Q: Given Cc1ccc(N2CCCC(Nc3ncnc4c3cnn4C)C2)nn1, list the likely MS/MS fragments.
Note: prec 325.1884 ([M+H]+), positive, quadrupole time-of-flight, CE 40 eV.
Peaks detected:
{"moz": [95.0612, 110.0717, 122.0720, 134.0719, 148.0878, 150.0778, 162.0781, 174.0782, 176.1190, 188.0936, 216.1251, 325.1885], "RelativeIntensity": [28, 29, 378, 63, 270, 29, 24, 122, 920, 52, 1000, 36]}
CCS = 175.4
